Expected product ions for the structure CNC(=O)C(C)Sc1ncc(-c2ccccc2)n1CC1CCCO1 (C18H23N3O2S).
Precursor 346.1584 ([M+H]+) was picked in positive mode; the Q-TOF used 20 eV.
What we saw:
No.         mass/charge Intensity   ion
1           346.1590    100.0       C18H24N3O2S+
2           315.1170    98.7        C17H19N2O2S+
3           317.1158    6.8
4           261.1054    2.1         C14H17N2OS+
CCS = 181.7
